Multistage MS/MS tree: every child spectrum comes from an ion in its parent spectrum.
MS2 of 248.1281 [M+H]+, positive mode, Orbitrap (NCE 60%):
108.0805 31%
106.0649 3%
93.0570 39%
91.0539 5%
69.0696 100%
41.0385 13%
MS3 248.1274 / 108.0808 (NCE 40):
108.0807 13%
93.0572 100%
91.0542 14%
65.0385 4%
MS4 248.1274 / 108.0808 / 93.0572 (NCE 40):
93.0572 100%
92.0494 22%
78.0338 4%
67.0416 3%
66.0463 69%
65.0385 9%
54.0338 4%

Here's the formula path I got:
C14H18NO3+, minus C7H8O3 gives C7H10N+, minus CH3 gives C6H7N+
{"formula": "C14H17NO3", "smiles": "Cc1cc(NC(=O)C2CCCC2)ccc1C(=O)O"}
